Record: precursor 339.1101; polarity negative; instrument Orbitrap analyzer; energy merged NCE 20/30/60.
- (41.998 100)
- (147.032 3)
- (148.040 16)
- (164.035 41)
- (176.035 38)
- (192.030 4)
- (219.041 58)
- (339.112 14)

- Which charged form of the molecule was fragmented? [M-H]-
- Exact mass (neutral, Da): 340.1172
- Formulas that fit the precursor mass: C10H21F4N2O4P (-0.4 ppm), C17H16N4O4 (+0.7 ppm), C13H21FO9 (+1.2 ppm); 35 CHNOPSFCl formulas within 5 ppm
- Suggest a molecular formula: C17H16N4O4
- Main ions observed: 176.035 C9H6NO3-; 164.035 C8H6NO3-; 148.040 C8H6NO2-; 41.998 CNO-
- What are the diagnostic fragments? 41.998 = cyanate
- Which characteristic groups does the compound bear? amide, benzene ring
- Structure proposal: CCn1cccc1-c1noc(CNC(=O)c2ccc3c(c2)OCO3)n1
